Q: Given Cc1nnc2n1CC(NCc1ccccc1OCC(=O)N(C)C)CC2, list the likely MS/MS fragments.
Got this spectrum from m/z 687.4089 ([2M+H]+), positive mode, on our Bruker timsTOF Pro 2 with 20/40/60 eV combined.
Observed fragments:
121.0654:6[C8H9O+] 164.1079:9[C10H14NO+] 192.1029:14[C11H14NO2+] 344.2085:100[C18H26N5O2+]
CCS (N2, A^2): 261.9
